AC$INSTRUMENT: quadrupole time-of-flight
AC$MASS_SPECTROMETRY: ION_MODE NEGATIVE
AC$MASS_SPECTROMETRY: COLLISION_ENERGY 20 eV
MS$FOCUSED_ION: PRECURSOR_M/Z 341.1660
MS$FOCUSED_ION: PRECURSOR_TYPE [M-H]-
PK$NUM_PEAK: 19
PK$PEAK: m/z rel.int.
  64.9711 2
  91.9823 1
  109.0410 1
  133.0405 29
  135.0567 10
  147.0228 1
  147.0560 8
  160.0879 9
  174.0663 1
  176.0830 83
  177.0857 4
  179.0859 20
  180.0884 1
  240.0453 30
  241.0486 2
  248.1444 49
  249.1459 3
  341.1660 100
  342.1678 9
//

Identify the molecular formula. C15H26N4O3S. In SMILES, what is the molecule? CCCN(CCC)S(=O)(=O)N1CCN(C(=O)c2ccc[nH]2)CC1.
